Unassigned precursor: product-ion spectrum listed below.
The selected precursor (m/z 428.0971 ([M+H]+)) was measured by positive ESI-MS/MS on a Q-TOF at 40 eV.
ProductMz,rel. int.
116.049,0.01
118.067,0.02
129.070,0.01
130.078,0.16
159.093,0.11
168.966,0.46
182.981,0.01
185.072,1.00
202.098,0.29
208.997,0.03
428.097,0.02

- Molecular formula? C21H22BrN3O2
- Annotation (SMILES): Cc1c(C(=O)NC(c2ccc(Br)cc2)C(C)CO)cnn1-c1ccccc1
